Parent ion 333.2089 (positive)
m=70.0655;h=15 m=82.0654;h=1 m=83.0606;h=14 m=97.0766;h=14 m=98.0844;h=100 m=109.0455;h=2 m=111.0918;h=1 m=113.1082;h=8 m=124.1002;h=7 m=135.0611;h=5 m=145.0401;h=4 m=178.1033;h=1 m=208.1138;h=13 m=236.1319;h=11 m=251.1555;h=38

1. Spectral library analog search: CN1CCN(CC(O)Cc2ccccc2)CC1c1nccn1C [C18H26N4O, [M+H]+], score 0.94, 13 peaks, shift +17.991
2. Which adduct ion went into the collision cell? [M+H]+
3. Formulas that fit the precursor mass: C18H25FN4O (+1.2 ppm), C15H26F2N4O2 (-2.3 ppm), C13H28N6O2S (+6.6 ppm), C20H28O4 (+8.6 ppm); 23 CHNOPSFCl formulas within 10 ppm
4. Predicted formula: C18H25FN4O
5. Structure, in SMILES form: CN1CCN(CC(O)Cc2ccc(F)cc2)CC1c1nccn1C
6. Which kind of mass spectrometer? Bruker timsTOF Pro 2
7. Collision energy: 40 eV
8. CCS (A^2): 180.0
